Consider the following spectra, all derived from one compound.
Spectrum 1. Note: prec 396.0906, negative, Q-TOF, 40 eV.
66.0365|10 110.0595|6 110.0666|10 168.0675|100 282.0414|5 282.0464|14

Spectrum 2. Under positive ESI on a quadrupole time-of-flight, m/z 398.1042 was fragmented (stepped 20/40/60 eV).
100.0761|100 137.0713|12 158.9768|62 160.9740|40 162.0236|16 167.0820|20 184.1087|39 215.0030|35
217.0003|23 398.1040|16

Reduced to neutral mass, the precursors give 397.0979 from 396.0906 as [M-H]-, 397.0969 from 398.1042 as [M+H]+.
Formula	C18H21Cl2N3O3
Fragments	from the [M-H]- precursor, 282.0464 C14H14Cl2NO-; 110.0595 C6H8NO-; 66.0365 C4H4N-
Smiles	c1cc(Cl)c(Cl)cc1CCCC(=O)NC1(c2nc(C)no2)CCOCC1
